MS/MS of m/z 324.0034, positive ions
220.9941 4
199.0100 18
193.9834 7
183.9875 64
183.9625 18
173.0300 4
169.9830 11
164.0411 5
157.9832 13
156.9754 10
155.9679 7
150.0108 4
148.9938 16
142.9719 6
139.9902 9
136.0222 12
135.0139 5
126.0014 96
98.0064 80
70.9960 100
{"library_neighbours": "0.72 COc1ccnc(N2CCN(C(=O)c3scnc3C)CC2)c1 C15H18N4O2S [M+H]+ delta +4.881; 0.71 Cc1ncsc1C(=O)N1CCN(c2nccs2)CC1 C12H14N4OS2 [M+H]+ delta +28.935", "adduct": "[M+H]+", "neutral_mass": "322.9954", "formula": "C13H10ClN3OS2", "fragments": "199.0100 C8H8ClN2S+, 169.9830 C7H5ClNS+, 136.0222 C7H6NS+, 126.0014 C5H4NOS+, 98.0064 C4H4NS+", "smiles": "Cc1ncsc1C(=O)N(C)c1nc2cc(Cl)ccc2s1", "instrument": "Bruker timsTOF Pro 2", "collision_energy": "60 eV", "ccs": "171.3"}
